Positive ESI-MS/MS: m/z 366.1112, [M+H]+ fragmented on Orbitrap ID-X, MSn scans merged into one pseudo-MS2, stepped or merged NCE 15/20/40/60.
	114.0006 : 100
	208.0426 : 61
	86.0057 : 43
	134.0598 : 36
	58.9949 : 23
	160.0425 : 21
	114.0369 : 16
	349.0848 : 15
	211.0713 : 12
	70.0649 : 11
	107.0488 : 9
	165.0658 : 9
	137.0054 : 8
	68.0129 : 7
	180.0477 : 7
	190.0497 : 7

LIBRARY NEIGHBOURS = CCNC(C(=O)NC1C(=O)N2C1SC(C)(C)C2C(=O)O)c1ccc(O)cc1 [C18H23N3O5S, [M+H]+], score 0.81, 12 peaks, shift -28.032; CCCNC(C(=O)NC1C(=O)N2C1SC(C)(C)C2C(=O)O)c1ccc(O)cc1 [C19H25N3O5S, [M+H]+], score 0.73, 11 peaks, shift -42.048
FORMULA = C16H19N3O5S
CLASS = Organoheterocyclic compounds > Lactams > Beta lactams
NP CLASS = Amino acids and Peptides; β-lactams
SMILES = CC1(C)SC2C(NC(=O)C(N)c3ccc(O)cc3)C(=O)N2C1C(=O)O
NAME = amoxicillin
REPORTED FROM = Podophyllum peltatum, Arundo donax
